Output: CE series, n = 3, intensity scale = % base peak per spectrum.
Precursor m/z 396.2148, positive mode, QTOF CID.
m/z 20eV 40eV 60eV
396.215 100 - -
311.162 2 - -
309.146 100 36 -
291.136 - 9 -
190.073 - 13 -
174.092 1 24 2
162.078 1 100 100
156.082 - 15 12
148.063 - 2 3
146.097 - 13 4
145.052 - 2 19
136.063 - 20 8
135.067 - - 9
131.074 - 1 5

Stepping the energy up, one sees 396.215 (C20H26N7O2+) lose its lead to 162.078 (C7H8N5+).
1. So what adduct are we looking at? [M+H]+
2. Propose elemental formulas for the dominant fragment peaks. 309.146 C16H17N6O+, 190.073 C8H8N5O+, 174.092 C11H12NO+, 162.078 C7H8N5+, 156.082 C11H10N+, 146.097 C10H12N+, 145.052 C7H5N4+, 136.063 C5H6N5+
3. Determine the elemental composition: C20H25N7O2
4. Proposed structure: Cc1ccc(CN2CCOCC2)cc1NC(=O)C(C)n1cnc2c(N)ncnc21
